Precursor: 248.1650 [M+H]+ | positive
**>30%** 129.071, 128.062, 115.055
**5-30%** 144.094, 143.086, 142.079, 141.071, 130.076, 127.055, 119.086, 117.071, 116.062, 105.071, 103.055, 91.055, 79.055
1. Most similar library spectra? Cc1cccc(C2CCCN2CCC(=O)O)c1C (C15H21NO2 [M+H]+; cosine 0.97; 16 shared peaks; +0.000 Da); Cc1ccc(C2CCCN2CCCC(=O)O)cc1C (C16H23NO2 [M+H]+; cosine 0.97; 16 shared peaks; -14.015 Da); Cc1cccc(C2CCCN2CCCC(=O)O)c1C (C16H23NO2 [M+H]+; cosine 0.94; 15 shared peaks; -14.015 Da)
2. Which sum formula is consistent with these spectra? C15H21NO2
3. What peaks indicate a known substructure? 91.055 = benzyl/tropylium
4. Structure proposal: Cc1ccc(C2CCCN2CCC(=O)O)cc1C
5. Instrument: Bruker timsTOF Pro 2
6. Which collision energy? 60 eV
7. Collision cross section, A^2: 158.2
